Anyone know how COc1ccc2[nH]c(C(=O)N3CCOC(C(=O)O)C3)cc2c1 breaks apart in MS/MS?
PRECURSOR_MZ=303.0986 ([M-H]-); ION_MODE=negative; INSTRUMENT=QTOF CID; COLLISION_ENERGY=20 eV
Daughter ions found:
(303.0987, 100)
(259.1089, 14)
(215.0828, 67)
(200.0592, 13)
(190.0509, 27)
(146.0613, 9)
(87.0087, 8)
